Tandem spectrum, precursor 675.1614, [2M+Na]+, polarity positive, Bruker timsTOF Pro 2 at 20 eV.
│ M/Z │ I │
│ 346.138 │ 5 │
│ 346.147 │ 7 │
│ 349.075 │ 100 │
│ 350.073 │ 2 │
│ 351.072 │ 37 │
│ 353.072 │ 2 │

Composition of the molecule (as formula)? C15H19ClN2O2S.
